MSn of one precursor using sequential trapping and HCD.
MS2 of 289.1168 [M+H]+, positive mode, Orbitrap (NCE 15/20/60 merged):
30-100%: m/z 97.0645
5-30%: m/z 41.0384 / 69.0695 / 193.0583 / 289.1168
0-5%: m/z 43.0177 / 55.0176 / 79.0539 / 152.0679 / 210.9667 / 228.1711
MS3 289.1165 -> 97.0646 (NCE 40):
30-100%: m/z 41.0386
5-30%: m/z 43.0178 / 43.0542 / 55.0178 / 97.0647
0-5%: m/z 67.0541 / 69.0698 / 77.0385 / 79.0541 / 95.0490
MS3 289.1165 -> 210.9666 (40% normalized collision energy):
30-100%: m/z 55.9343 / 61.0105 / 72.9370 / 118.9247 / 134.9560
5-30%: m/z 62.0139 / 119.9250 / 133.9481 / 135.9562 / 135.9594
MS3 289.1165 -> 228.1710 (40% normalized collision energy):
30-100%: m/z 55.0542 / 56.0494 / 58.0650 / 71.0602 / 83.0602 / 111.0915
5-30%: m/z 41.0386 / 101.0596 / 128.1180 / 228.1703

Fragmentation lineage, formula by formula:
C13H16F3N2O2+ -(C7H7F3N2O)-> C6H9O+
Question: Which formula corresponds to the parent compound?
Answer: C13H15F3N2O2
Question: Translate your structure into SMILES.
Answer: CC1(C)CC1C(=O)Nc1cccn(CC(F)(F)F)c1=O
